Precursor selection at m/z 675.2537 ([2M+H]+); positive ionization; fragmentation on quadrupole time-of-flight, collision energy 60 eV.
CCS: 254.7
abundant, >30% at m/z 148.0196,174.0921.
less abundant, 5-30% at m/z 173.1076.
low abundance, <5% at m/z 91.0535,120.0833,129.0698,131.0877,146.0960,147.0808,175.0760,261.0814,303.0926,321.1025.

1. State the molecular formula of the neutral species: C19H16FN3O2
2. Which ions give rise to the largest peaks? 173.1076 C11H13N2+, 148.0196 C8H3FNO+, 129.0698 C10H9+, 91.0535 C7H7+
3. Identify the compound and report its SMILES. c1ccc(C2NC(=O)CCC2NC(=O)c2ccc(F)c(C#N)c2)cc1
